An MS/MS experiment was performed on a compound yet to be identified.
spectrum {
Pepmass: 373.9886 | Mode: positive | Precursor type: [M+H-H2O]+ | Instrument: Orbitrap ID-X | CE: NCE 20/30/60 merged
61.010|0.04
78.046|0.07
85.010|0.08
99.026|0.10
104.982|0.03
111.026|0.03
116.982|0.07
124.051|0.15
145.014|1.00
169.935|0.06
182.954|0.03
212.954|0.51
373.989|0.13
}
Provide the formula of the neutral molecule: C14H18BrNO3S2. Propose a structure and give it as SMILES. S1CCSCC(O)(CNC(=O)c2cc(OC)ccc2Br)C1.
